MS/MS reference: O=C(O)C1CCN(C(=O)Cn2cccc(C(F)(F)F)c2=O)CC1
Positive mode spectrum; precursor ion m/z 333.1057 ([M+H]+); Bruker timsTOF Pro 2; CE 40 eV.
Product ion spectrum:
large (over 30%):
176.032 [C7H5F3NO+], 148.038 [C6H5F3N+], 204.027 [C8H5F3NO2+]
medium (5 to 30%):
130.087 [C6H12NO2+], 146.022 [C6H3F3N+], 112.077 [C6H10NO+]
small (up to 5%):
84.082 [C5H10N+]
